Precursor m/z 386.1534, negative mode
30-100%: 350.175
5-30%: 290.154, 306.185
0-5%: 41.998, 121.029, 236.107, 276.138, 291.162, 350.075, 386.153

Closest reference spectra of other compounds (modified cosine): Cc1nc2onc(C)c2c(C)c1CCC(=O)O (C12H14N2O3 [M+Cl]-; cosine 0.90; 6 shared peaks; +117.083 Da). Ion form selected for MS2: [M+Cl]-. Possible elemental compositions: C13H27FN5O3P (+1.3 ppm), C22H25NO3 (+1.6 ppm), C12H23F2N7O3 (+2.7 ppm), C10H25F4N7S (+3.3 ppm); 18 CHNOPSFCl formulas within 5 ppm. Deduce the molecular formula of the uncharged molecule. C22H25NO3. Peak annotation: 350.175 C22H24NO3-; 306.185 C21H24NO-. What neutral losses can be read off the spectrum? ClH (hydrogen chloride) to 350.175. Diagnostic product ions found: 41.998 = cyanate. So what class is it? Tetralins. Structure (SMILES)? CC1(C)CCC(C)(C)c2cc(NC(=O)c3ccc(C(=O)O)cc3)ccc21. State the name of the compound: Tamibarotene. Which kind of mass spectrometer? Orbitrap ID-X. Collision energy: NCE 15/20/60 merged.
